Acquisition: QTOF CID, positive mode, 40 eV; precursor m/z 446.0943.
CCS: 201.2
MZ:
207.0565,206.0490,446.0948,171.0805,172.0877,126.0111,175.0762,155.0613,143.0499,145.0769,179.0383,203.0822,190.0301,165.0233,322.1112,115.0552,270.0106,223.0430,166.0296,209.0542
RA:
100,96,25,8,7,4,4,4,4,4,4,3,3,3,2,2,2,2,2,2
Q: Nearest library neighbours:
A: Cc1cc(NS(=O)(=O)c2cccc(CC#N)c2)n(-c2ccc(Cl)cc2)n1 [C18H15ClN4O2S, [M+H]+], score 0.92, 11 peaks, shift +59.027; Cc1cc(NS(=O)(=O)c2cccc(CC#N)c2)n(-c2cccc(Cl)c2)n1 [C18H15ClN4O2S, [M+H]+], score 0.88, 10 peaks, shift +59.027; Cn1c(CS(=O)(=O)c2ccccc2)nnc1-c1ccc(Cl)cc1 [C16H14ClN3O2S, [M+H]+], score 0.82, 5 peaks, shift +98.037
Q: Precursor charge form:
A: [M+H]+
Q: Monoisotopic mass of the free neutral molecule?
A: 445.0863
Q: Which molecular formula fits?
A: C21H20ClN3O4S
Q: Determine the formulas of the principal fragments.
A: 175.0762 C11H11O2+; 172.0877 C10H10N3+; 143.0499 C10H7O+
Q: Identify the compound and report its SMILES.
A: COC(=O)C1(c2ccc(S(=O)(=O)Nc3cc(C)nn3-c3ccc(Cl)cc3)cc2)CC1
